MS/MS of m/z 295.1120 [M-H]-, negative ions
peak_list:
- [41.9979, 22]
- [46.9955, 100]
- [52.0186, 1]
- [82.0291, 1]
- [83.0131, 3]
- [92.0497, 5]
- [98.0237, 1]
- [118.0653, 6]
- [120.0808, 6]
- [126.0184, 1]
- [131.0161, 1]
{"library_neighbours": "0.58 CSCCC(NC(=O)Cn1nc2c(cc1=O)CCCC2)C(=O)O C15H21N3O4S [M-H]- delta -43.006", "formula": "C14H20N2O3S", "diagnostic_ions": "41.9979 = cyanate", "rdbe": "6", "smiles": "CCN(C(=O)NC(CCSC)C(=O)O)c1ccccc1", "instrument": "Orbitrap ID-X", "collision_energy": "NCE 60"}
